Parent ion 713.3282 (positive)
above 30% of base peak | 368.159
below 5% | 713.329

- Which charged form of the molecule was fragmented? [2M+Na]+
- State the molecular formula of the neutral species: C18H23N3O4
- Assign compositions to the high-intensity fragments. 368.159 C18H23N3NaO4+
- MS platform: Bruker timsTOF Pro 2
- Energy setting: 20 eV
- Collision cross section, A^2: 253.1
